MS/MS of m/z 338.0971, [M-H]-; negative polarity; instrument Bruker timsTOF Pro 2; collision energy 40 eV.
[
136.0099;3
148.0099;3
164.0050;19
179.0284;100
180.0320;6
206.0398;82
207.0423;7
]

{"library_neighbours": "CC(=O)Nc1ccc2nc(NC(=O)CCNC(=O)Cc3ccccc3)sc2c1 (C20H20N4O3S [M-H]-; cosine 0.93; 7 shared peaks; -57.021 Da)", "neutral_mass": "339.1041", "formula": "C18H17N3O2S", "fragments": "206.0398 C9H8N3OS-; 179.0284 C8H7N2OS-", "smiles": "CC(=O)Nc1ccc2nc(NC(=O)Cc3ccc(C)cc3)sc2c1", "name": "N-(6-acetamido-1,3-benzothiazol-2-yl)-2-(4-methylphenyl)acetamide"}
